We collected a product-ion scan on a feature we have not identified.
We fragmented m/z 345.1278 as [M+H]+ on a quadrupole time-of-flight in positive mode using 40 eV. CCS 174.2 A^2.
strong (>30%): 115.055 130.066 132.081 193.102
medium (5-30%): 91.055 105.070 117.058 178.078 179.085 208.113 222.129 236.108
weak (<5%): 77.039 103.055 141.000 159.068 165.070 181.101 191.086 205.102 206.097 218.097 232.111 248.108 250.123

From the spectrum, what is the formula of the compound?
C18H20N2O3S
Assigned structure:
S(=O)(=O)(CC(=O)N1Cc2ccccc2C(c2ccccc2)C1)NC
Assigned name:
N-methyl-2-oxo-2-(4-phenyl-1,2,3,4-tetrahydroisoquinolin-2-yl)ethane-1-sulfonamide
